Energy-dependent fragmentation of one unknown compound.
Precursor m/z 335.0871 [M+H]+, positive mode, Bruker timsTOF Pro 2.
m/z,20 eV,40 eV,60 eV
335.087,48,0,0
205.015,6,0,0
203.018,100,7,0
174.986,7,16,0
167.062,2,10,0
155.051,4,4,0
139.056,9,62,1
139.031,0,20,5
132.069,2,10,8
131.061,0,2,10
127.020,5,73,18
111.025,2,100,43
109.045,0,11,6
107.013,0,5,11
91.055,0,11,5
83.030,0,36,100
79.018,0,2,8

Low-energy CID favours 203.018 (C8H8FO3S+), whereas high-energy CID favours 83.030 (C5H4F+).
Annotate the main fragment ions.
203.018 C8H8FO3S+; 174.986 C6H4FO3S+; 139.056 C8H8FO+; 132.069 C8H8N2+; 131.061 C8H7N2+; 111.025 C6H4FO+; 109.045 C7H6F+; 83.030 C5H4F+
Determine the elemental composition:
C16H15FN2O3S
Resolved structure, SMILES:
CCOc1cc(S(=O)(=O)n2c(C)nc3ccccc32)ccc1F
